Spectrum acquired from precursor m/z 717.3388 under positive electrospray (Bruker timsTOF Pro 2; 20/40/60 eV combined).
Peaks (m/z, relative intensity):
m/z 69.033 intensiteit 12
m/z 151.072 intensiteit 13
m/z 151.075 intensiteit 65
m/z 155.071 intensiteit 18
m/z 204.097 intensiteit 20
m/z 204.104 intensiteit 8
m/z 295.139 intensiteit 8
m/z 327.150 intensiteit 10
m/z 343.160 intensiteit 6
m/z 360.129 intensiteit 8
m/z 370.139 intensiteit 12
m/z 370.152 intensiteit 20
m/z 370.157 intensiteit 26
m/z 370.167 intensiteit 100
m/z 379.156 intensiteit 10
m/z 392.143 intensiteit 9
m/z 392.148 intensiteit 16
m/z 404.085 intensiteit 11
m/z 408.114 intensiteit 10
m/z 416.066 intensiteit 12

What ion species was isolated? [2M+Na]+
Give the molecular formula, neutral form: C19H25NO5
Enter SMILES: COc1ccc(CN(C)C(=O)C2(C(=O)O)CC3(CCC3)C2)c(OC)c1
